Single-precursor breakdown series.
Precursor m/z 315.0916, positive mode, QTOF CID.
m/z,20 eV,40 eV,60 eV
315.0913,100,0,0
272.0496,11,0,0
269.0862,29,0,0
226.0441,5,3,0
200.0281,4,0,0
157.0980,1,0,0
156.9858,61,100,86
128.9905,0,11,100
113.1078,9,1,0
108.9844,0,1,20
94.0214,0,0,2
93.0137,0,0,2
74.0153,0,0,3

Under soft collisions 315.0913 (C14H17ClFN2O3+) leads; under hard collisions 128.9905 (C6H3ClF+) leads.
Q: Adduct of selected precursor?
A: [M+H]+
Q: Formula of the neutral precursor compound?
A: C14H16ClFN2O3
Q: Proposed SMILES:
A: CC(C(=O)O)N1CCN(C(=O)c2ccc(F)cc2Cl)CC1
